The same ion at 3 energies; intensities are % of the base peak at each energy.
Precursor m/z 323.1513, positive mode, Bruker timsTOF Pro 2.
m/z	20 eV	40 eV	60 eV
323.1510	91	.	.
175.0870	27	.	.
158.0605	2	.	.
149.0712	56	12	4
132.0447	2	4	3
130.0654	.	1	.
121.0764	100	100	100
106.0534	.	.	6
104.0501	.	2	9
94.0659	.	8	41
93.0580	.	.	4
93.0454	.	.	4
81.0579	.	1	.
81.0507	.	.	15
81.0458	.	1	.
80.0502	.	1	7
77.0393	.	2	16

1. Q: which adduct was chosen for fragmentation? [M+H]+
2. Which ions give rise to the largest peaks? 175.0870 C10H11N2O+; 149.0712 C8H9N2O+; 121.0764 C7H9N2+; 94.0659 C6H8N+; 77.0393 C6H5+
3. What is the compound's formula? C18H18N4O2
4. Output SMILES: [nH]1ncc2c1C(C(=O)N1CC(Oc3ccc(C#N)cc3)C1)CCC2
